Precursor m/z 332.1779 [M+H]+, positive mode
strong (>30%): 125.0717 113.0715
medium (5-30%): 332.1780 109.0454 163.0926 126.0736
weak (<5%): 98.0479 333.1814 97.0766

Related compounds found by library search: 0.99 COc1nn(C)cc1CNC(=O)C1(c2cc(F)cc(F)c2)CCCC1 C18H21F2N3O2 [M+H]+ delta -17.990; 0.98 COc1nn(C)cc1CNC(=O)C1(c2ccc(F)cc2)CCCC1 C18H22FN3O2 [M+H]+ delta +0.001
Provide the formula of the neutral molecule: C18H22FN3O2
Which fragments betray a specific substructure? 109.0454 = fluorobenzyl
Which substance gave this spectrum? 1-(3-fluorophenyl)-N-[(3-methoxy-1-methyl-1H-pyrazol-4-yl)methyl]cyclopentane-1-carboxamide
Enter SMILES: n1(C)cc(CNC(=O)C2(c3cccc(F)c3)CCCC2)c(OC)n1
Which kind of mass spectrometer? Bruker timsTOF Pro 2
Energy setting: 20/40/60 eV combined
CCS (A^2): 174.7
